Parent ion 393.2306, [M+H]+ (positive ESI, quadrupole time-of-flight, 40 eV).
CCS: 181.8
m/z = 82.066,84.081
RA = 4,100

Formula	C20H29FN4O3
Fragments	84.081 C5H10N+, 82.066 C5H8N+
Groups	amide, methoxy, tertiary amine, urea, benzene ring, piperazine, pyrrolidine
Smiles	COc1ccc(CCNC(=O)N2CCN(C(=O)C3CCCN3C)CC2)cc1F
